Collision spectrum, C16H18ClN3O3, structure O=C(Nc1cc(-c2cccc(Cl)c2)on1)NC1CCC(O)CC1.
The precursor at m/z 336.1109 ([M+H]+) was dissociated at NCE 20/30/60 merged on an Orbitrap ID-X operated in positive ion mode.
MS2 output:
69.9923 8
79.0542 5 C6H7+
81.0698 13 C6H9+
113.0152 4 C6H6Cl+
125.0152 20 C7H6Cl+
133.0522 14
138.9946 7
140.0261 20
150.0105 8 C8H5ClN+
166.0293 4
167.0371 5 C8H8ClN2+
168.0212 4
195.0319 47 C9H8ClN2O+
221.0114 30 C10H6ClN2O2+
238.0378 100 C10H9ClN3O2+
336.1108 7 C16H19ClN3O3+
